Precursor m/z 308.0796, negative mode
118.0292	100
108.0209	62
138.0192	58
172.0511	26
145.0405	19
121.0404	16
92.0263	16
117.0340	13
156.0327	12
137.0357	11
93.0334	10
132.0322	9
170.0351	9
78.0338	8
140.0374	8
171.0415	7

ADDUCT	[M-H]-
FORMULA	C15H11N5O3
FRAGMENTS	172.0511 C9H6N3O-; 170.0351 C9H4N3O-; 121.0404 C6H5N2O-; 108.0209 C4H2N3O-; 92.0263 C4H2N3-
RDBE	13
SMILES	O=C(Nc1ccnn1-c1ccc([N+](=O)[O-])cc1)c1cccnc1
INSTRUMENT	Bruker timsTOF Pro 2
COLLISION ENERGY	60 eV
CCS	178.3
